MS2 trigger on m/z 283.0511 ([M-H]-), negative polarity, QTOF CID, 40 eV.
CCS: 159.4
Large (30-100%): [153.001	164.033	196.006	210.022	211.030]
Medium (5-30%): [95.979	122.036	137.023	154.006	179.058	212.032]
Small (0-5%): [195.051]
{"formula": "C10H12N4O4S", "name": "2-[(1,3-dimethyl-2,6-dioxo-2,3,6,7-tetrahydro-1H-purin-8-yl)sulfanyl]propanoic acid", "smiles": "CC(Sc1nc2c([nH]1)c(=O)n(C)c(=O)n2C)C(=O)O"}
